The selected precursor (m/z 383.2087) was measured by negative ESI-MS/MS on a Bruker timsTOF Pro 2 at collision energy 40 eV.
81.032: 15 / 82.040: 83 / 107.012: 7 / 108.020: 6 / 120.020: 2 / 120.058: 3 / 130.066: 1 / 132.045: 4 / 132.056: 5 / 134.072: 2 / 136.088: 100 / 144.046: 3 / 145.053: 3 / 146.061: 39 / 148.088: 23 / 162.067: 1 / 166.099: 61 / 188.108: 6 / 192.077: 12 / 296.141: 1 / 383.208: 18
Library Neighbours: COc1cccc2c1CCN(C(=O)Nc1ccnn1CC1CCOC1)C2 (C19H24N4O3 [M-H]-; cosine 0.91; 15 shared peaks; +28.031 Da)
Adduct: [M-H]-
Candidate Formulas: C21H28N4O3 (-0.4 ppm), C21H36O2S2 (+0.8 ppm), C18H32ClF3N2O (+1.2 ppm), C12H33N8O2PS (-6.5 ppm), C22H26F2N4 (+8.9 ppm); 60 CHNOPSFCl formulas within 10 ppm
Formula: C21H28N4O3
Fragments: 166.099 C8H12N3O-; 148.088 C8H10N3-; 146.061 C9H8NO-; 136.088 C7H10N3-; 82.040 C3H4N3-
Groups: urea, benzene ring, pyrazole
Name: N-{1-[(oxolan-3-yl)methyl]-1H-pyrazol-5-yl}-6-propoxy-1,2,3,4-tetrahydroisoquinoline-2-carboxamide
Smiles: CCCOc1ccc2c(c1)CCN(C(=O)Nc1ccnn1CC1CCOC1)C2
